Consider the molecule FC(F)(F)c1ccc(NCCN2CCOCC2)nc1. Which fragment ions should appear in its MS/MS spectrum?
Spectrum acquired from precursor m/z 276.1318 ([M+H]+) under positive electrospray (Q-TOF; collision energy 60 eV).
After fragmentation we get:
S (above 30% of base peak):
126.015,146.022,189.064
M (5-30%):
75.004,119.061,142.047,148.038,162.053,163.049,172.037
W (below 5%):
143.043,149.050
